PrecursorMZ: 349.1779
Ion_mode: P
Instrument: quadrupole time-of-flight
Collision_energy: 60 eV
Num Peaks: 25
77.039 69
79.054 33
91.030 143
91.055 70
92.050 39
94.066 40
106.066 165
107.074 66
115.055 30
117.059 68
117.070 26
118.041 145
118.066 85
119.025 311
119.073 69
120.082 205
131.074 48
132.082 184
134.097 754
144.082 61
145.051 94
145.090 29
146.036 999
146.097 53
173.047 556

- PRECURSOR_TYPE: [M+H]+
- Which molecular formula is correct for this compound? C19H20N6O
- Which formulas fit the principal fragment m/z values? 173.047 C8H5N4O+, 145.051 C7H5N4+, 134.097 C9H12N+, 132.082 C9H10N+, 120.082 C8H10N+, 119.025 C6H3N2O+, 106.066 C7H8N+, 91.030 C5H3N2+
- Total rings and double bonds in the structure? 13
- Give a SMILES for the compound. Cc1ccc(C2CCN(C(=O)c3ccc(-n4cncn4)nc3)CC2)cn1
- What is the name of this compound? 2-methyl-5-{1-[6-(1H-1,2,4-triazol-1-yl)pyridine-3-carbonyl]piperidin-4-yl}pyridine
